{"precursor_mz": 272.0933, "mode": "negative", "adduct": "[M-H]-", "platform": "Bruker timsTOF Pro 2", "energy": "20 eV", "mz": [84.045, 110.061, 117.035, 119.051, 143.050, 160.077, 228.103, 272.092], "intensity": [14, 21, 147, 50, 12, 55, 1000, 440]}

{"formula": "C15H15NO4", "smiles": "CC(NC(=O)C1CC1C(=O)O)c1cc2ccccc2o1"}
